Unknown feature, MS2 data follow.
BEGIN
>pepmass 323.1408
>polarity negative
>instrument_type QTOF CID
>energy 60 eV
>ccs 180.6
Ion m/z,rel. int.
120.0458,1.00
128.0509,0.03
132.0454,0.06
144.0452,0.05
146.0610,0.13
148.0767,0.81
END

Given [M-H]-, one obtains M = 323.1408 + 1.0073 = 324.1481 Da.
10 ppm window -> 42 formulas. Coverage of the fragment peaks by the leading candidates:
C12H20N8OS 0.0 ppm, 100%
C16H21FN2O4 -1.4 ppm, 100%
C19H20N2O3 +2.1 ppm, 100%
C14H21ClN6O +4.7 ppm, 100%
C13H21N6O2P +5.3 ppm, 100%
Rather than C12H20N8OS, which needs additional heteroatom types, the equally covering C19H20N2O3 is selected (+2.1 ppm, RDBE 11).
Peak-by-peak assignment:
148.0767 C9H10NO-, loss of C10H9NO2
146.0610 C9H8NO-, loss of C10H11NO2
144.0452 C9H6NO-, loss of C10H13NO2
132.0454 C8H6NO-, loss of C11H13NO2
128.0509 C9H6N-, loss of C10H13NO3
120.0458 C7H6NO-, loss of C12H13NO2
Give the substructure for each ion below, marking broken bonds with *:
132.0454 *NC(=O)c1ccccc1C
128.0509 *c1cccc2c1N(*)CCC2
120.0458 *NC(=O)c1ccccc1*
We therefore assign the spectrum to Cc1ccccc1C(=O)NCC(=O)N1CCCc2cccc(O)c21, a compound of formula C19H20N2O3.
